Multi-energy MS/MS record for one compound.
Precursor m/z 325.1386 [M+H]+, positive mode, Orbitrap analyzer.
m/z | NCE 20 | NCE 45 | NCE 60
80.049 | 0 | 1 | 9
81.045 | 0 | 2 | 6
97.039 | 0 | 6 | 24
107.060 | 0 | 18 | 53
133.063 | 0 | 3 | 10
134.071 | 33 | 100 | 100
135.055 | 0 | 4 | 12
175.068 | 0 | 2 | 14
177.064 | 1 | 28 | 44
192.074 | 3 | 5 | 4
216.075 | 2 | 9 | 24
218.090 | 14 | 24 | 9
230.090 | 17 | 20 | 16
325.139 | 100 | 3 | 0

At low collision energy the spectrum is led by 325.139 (C14H16F3N6+); at high energy, 134.071 (C7H8N3+) takes over.
Determine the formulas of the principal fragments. 230.090 C10H11F3N3+, 218.090 C9H11F3N3+, 216.075 C9H9F3N3+, 134.071 C7H8N3+, 107.060 C6H7N2+. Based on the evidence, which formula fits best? C14H15F3N6. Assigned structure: Cc1nc(N(C)C2CN(c3cnccn3)C2)cc(C(F)(F)F)n1. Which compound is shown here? N,2-dimethyl-N-[1-(pyrazin-2-yl)azetidin-3-yl]-6-(trifluoromethyl)pyrimidin-4-amine.
